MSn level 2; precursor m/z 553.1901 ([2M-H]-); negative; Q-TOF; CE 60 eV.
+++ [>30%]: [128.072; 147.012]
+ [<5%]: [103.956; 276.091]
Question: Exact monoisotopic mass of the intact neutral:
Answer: 277.0984
Question: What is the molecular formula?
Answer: C11H19NO5S
Question: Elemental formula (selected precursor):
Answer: C22H37N2O10S2-
Question: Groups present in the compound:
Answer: carboxylic acid; amide; sulfone
Question: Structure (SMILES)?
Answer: S(=O)(=O)(CC(=O)NC1(C(=O)O)CCCC1)C(C)C
Question: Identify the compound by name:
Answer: 1-[2-(propane-2-sulfonyl)acetamido]cyclopentane-1-carboxylic acid
